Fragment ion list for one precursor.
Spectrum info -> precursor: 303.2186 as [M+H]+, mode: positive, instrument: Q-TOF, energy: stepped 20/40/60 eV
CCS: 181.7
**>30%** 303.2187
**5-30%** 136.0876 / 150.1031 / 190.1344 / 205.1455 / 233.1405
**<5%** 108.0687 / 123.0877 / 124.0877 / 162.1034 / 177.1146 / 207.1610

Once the [M+H]+ adduct is accounted for, M = 303.2186 - 1.0073 = 302.2113 Da.
Q: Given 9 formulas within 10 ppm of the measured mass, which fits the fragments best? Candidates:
C17H26N4O +2.2 ppm, 97%
C17H34S2 +3.7 ppm, 13%
C12H26F4N4 +6.5 ppm, 13%
C16H30O5 +6.6 ppm, 25%
C10H23FN10 +7.3 ppm, 89%
C17H26N4O accounts for the largest share of fragment intensity and is selected (+2.2 ppm, RDBE 7).
Taking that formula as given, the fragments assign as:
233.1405 C12H17N4O+, loss of C5H10
205.1455 C11H17N4+, loss of C6H10O
190.1344 C11H16N3+, loss of C6H11NO
150.1031 C8H12N3+, loss of C9H15NO
136.0876 C7H10N3+, loss of C10H17NO
Cleaved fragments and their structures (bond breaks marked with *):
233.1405 *C(=O)NC1CCN(c2cc(CC)ncn2)CC1
205.1455 *NC1CCN(c2cc(CC)ncn2)CC1
190.1344 *C1CCN(c2cc(CC)ncn2)CC1
The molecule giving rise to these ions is C=CC(C)(C)C(=O)NC1CCN(c2cc(CC)ncn2)CC1 (C17H26N4O).
